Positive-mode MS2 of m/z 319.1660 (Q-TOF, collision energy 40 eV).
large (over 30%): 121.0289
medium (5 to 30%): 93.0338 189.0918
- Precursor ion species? [M+H]+
- Give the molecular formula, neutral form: C17H22N2O4
- Major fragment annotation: 189.0918 C12H13O2+; 121.0289 C7H5O2+; 93.0338 C6H5O+
- SMILES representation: NC(=O)C1(O)CCN(C(=O)c2cccc(OC3CCCC3)c2)C1
- Exam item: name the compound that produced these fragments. 1-[3-(cyclopentyloxy)benzoyl]-3-hydroxypyrrolidine-3-carboxamide
